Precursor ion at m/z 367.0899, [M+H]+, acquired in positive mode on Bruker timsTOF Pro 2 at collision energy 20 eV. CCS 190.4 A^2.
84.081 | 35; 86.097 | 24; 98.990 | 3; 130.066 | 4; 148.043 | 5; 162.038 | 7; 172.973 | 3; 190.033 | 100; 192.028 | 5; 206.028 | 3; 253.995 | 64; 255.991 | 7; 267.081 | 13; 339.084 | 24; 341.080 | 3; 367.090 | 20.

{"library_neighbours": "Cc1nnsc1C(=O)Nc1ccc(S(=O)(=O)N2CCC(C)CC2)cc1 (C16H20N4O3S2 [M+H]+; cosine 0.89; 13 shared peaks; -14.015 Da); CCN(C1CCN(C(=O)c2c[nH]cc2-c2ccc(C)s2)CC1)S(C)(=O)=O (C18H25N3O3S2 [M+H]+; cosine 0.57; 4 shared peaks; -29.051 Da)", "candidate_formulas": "C10H21F2N2O6PS (+0.1 ppm), C15H18N4O3S2 (+1.6 ppm), C12H20ClN4O5P (-9.2 ppm), C14H17F3N2O4S (-9.5 ppm); 152 CHNOPSFCl formulas within 10 ppm", "formula": "C15H18N4O3S2", "fragments": "267.081 C12H15N2O3S+, 190.033 C10H8NOS+, 162.038 C9H8NS+, 86.097 C5H12N+, 84.081 C5H10N+", "diagnostic_ions": "84.081 = tetrahydropyridinium (piperidine type)", "smiles": "Cc1nnsc1C(=O)Nc1ccc(S(=O)(=O)N2CCCCC2)cc1"}
